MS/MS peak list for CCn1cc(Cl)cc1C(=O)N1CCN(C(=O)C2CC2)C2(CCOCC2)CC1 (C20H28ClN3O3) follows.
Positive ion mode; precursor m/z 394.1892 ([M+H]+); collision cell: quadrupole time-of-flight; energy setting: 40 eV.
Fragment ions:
(156.022, 100) (C7H7ClNO+);
(199.064, 7) (C9H12ClN2O+);
(221.165, 7) (C13H21N2O+);
(112.076, 6) (C6H10NO+);
(99.056, 5);
(127.990, 5) (C5H3ClNO+);
(142.043, 4);
(81.070, 3) (C6H9+);
(191.155, 3) (C12H19N2+);
(309.137, 3) (C16H22ClN2O2+);
(211.064, 3) (C10H12ClN2O+)
Ion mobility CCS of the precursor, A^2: 189.0
